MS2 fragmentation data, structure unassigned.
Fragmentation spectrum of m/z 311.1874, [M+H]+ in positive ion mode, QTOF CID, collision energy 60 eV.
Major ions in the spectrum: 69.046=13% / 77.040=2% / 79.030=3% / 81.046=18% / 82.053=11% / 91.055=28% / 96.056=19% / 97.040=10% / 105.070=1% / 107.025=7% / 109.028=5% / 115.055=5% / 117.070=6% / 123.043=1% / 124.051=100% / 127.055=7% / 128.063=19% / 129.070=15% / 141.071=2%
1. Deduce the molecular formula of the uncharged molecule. C18H22N4O
2. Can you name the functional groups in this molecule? urea; benzene ring; pyrazole
3. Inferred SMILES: n1(C)cc(NC(=O)N2CC3CCCCC32c2ccccc2)cn1
4. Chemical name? N-(1-methyl-1H-pyrazol-4-yl)-6-phenyl-7-azabicyclo[4.2.0]octane-7-carboxamide
